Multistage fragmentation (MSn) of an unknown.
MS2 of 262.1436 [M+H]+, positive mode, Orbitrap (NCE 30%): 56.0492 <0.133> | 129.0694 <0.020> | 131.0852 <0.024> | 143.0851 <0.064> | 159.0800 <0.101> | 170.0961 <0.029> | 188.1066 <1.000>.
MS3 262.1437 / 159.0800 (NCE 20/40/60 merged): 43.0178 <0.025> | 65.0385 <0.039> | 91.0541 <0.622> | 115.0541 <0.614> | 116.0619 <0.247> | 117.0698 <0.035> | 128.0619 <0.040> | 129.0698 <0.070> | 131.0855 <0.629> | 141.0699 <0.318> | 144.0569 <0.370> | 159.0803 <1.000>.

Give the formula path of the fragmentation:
C15H20NO3+, minus C4H9NO2 gives C11H11O+
1. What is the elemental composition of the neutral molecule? C15H19NO3
2. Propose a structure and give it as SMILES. CCOC(=O)CN1C(=O)CC(c2ccccc2)C1C
3. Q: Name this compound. Ethyl 2-(2-methyl-5-oxo-3-phenylpyrrolidin-1-yl)acetate
